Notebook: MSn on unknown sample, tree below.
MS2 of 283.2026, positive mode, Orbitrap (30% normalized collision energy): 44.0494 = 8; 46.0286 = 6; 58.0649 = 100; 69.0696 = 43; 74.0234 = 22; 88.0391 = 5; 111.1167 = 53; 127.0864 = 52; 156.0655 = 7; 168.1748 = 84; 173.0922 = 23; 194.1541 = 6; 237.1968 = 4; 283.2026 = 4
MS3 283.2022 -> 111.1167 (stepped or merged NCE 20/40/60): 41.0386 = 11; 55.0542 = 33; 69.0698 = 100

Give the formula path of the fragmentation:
C15H27N2O3+ -(C7H12N2O3)-> C8H15+
Q: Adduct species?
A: [M+H]+
Q: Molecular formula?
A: C15H26N2O3
Q: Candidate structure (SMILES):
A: CCC1CCC(N(C(=O)CC(N)C(=O)O)C2CC2)CC1
